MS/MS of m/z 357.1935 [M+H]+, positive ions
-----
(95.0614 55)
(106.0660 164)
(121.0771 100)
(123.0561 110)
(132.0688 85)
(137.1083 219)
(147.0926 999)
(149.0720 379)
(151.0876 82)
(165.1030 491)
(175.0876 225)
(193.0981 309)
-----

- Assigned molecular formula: C19H24N4O3
- Exercise: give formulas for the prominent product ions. 165.1030 C9H13N2O+, 149.0720 C8H9N2O+, 147.0926 C9H11N2+
- Substructures: amide; pyridine; pyrrolidine; pyrazole
- Elucidated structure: O(c1ccccn1)C1CCN(C(=O)c2cn(C)nc2C2CCOCC2)C1
- Which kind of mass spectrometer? Bruker timsTOF Pro 2
- Collision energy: 40 eV
